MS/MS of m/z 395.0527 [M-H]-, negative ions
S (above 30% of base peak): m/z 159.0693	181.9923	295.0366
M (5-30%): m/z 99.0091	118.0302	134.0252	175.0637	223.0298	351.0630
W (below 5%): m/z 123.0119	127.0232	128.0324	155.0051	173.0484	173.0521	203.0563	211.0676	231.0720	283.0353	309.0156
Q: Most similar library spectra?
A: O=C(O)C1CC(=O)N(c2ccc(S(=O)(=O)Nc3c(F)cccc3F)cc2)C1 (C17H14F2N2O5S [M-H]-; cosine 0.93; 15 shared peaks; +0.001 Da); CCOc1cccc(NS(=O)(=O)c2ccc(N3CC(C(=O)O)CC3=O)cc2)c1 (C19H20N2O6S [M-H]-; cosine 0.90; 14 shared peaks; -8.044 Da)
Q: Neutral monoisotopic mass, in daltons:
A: 396.0591
Q: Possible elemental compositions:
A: C14H21ClF4O2S2 (-2.0 ppm), C17H14F2N2O5S (+2.1 ppm), C11H16N4O10S (+3.2 ppm); 232 CHNOPSFCl formulas within 10 ppm
Q: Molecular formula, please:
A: C17H14F2N2O5S
Q: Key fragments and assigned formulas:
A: 351.0630 C16H13F2N2O3S-, 309.0156 C13H7F2N2O3S-, 181.9923 C7H4NO3S-, 175.0637 C10H9NO2-, 159.0693 C10H9NO-, 128.0324 C6H4F2N-, 118.0302 C7H4NO-, 99.0091 C4H3O3-
Q: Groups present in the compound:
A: carboxylic acid, lactam, aniline nitrogen, sulfonamide, benzene ring, aryl fluoride
Q: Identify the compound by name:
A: 1-{4-[(2,4-difluorophenyl)sulfamoyl]phenyl}-5-oxopyrrolidine-3-carboxylic acid
Q: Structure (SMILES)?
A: O=C(O)C1CC(=O)N(c2ccc(S(=O)(=O)Nc3ccc(F)cc3F)cc2)C1
Q: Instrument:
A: Bruker timsTOF Pro 2
Q: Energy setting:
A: 40 eV
Q: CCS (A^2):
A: 189.1
